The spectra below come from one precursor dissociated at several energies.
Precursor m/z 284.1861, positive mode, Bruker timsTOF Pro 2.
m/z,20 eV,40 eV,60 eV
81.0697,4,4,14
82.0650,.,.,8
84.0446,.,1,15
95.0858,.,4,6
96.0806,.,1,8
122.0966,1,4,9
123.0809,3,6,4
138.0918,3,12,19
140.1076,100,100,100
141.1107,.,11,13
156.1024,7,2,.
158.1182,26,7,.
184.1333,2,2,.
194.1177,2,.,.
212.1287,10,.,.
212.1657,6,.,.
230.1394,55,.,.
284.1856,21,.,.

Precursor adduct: [M+H]+
Major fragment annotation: 230.1394 C11H20NO4+; 212.1287 C11H18NO3+; 158.1182 C8H16NO2+; 140.1076 C8H14NO+; 138.0918 C8H12NO+; 84.0446 C4H6NO+; 81.0697 C6H9+
MolecularFormula: C15H25NO4
State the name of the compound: 3-{1-[2-(cyclopropylmethoxy)propanoyl]piperidin-2-yl}propanoic acid
Structure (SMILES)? CC(OCC1CC1)C(=O)N1CCCCC1CCC(=O)O
